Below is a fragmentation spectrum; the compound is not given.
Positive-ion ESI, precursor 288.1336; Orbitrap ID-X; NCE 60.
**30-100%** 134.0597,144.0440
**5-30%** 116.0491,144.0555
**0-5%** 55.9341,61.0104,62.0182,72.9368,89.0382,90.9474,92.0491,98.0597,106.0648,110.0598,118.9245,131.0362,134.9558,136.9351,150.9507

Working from [M+H]+: M = 288.1336 - 1.0073 = 287.1263 Da.
Only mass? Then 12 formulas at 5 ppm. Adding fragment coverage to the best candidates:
C15H17N3O3 -2.3 ppm, 91%
C8H14FN9O2 +3.0 ppm, 87%
C7H19ClFN7O2 -3.3 ppm, 76%
C8H17N9OS -4.7 ppm, 58%
Top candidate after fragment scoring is C15H17N3O3 at -2.3 ppm with RDBE 9.
Assign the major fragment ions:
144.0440 C9H6NO+, loss of C6H12N2O2
116.0491 C8H6N+, loss of C7H12N2O3
These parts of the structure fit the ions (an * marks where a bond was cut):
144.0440 *C(=O)c1cccc2cc[nH]c12
116.0491 *c1cccc2cc[nH]c12
ID: NC(=O)C1(O)CCN(C(=O)c2cccc3cc[nH]c23)CC1  FORMULA: C15H17N3O3
Similar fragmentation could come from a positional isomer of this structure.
